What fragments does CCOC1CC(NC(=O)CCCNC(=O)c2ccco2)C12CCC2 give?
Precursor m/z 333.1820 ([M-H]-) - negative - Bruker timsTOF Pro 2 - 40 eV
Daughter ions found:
strong (>30%): 67.019 [C4H3O-] 110.026 [C5H4NO2-] 150.055 [C8H8NO2-] 178.052 [C9H8NO3-]
medium (5-30%): 82.031 [C4H4NO-] 84.045 [C4H6NO-] 108.082 [C7H10N-]
